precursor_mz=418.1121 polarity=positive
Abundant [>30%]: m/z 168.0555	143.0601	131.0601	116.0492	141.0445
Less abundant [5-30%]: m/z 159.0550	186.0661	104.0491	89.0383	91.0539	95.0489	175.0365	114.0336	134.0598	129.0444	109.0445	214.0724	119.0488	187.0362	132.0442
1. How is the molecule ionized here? [M+H]+
2. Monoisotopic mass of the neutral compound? 417.1049
3. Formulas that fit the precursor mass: C19H14F3N5O3 (-0.1 ppm), C26H21Cl2N (-0.7 ppm), C16H18ClF6N3O (+1.4 ppm), C23H17FN3O2P (+1.4 ppm), C15H24N5O3PS2 (-2.4 ppm); 102 CHNOPSFCl formulas within 5 ppm
4. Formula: C19H14F3N5O3
5. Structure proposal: c1cc(C(O)Cn2cnc3c(nnn3-c3ccccc3)c2=O)ccc1OC(F)(F)F
6. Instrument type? Orbitrap ID-X
7. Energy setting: NCE 60
